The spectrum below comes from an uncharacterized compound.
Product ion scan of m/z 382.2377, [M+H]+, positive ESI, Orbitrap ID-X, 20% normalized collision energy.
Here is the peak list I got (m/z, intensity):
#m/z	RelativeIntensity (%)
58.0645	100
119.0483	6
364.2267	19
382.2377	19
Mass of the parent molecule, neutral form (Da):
381.2304
Assign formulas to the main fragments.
364.2267 C24H30NO2+; 58.0645 C3H8N+
Anyone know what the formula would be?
C24H31NO3
Assigned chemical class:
Phenylpropanoids and polyketides > Depsides and depsidones
Tentative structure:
Cc1ccc(C(=O)Oc2ccc(C(CN(C)C)C3(O)CCCCC3)cc2)cc1
Name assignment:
Ansofaxine
